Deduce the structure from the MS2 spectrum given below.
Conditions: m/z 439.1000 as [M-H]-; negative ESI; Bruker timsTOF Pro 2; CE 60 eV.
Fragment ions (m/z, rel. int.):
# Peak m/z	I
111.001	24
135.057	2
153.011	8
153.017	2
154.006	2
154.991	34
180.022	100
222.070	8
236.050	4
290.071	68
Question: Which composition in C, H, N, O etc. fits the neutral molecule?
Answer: C22H21ClN4O2S
Question: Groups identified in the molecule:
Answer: amide; benzene ring; piperidine; aryl chloride
Question: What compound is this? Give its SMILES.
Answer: O=C(Nc1nnc(Cc2ccccc2)s1)C1CCCN(C(=O)c2ccc(Cl)cc2)C1
